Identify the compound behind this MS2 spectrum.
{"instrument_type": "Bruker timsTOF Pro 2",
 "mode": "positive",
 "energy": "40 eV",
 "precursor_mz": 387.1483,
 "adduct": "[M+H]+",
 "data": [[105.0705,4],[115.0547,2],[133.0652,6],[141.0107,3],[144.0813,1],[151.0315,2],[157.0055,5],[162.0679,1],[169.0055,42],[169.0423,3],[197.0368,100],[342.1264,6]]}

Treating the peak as [M+H]+ leaves a neutral of 387.1483 - 1.0073 = 386.1410 Da.
122 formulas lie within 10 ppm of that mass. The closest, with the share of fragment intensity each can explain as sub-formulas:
C19H22N4O3S -0.6 ppm, 100%
C16H20F2N4O5 +2.2 ppm, 100%
C12H22N10OS2 -2.4 ppm, 100%
C21H23ClN2O3 +3.4 ppm, 100%
Fragments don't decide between C21H23ClN2O3 and C19H22N4O3S here. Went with C21H23ClN2O3 (+3.4 ppm, RDBE 11).
Product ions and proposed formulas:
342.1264 C20H21ClNO2+, loss of formamide (or NH3 + CO) (CH3NO)
197.0368 C10H10ClO2+, loss of C11H14N2O
169.0055 C8H6ClO2+, loss of C13H18N2O
157.0055 C7H6ClO2+, loss of C14H18N2O
133.0652 C9H9O+, loss of C12H15ClN2O2
This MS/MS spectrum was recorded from CC1CC(C(N)=O)c2ccccc2N1Cc1cc(Cl)c2c(c1)OCCCO2, which has the formula C21H23ClN2O3.
